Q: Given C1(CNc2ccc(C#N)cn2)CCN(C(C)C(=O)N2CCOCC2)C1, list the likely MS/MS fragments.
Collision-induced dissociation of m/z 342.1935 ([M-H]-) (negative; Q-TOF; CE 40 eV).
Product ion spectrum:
{227.131, 100} {118.042, 32} {229.146, 12} {273.138, 8} {131.049, 5} {201.115, 5} {158.072, 2}
